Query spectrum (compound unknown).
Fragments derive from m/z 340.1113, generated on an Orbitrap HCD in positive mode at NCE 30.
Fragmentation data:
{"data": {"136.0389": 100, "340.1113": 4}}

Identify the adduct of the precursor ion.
[M+H]+
What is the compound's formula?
C18H17N3O2S
Candidate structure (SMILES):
c1(-c2nc(NC(=O)c3ccc(=O)n(C)c3)sc2C)ccc(C)cc1
